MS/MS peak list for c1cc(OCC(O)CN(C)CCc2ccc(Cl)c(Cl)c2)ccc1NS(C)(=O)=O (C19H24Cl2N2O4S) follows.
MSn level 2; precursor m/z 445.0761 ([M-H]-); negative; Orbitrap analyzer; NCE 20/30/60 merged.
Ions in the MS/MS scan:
63.962, 104 O2S-
78.986, 663 CH3O2S-
106.029, 40 C6H4NO-
169.992, 46 C6H4NO3S-
185.015, 1000
445.075, 580 C19H23Cl2N2O4S-
